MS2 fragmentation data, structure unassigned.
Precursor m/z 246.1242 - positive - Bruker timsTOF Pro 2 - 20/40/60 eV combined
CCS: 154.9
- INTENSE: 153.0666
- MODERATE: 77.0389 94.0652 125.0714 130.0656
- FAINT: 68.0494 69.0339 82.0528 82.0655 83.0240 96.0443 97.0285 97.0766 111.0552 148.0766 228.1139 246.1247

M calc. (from [M+H]+): 246.1242 - 1.0073 = 245.1169 Da
Of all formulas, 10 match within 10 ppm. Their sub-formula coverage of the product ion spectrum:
C5H17ClFN7O +0.9 ppm, 83%
C13H15N3O2 +2.0 ppm, 97%
C10H16FN3O3 -2.6 ppm, 92%
C8H16ClN7 +5.5 ppm, 18%
Record: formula C13H15N3O2; mass accuracy +2.0 ppm; RDBE 8; chosen by fragment support.
The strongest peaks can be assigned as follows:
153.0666 C7H9N2O2+, loss of C6H7N
130.0656 C9H8N+, loss of C4H8N2O2
125.0714 C6H9N2O+, loss of C7H7NO
97.0766 C5H9N2+, loss of C8H7NO2
94.0652 C6H8N+, loss of C7H8N2O2
83.0240 C3H3N2O+, loss of C10H13NO
77.0389 C6H5+, loss of C7H11N3O2; phenyl
Fragmentation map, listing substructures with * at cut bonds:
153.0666 *C(=O)CCCc1nc(C)no1
125.0714 *CCCc1nc(C)no1
94.0652 *Nc1ccccc1
83.0240 *c1nc(C)no1
Formula C13H15N3O2 - structure Cc1noc(CCCC(=O)Nc2ccccc2)n1.
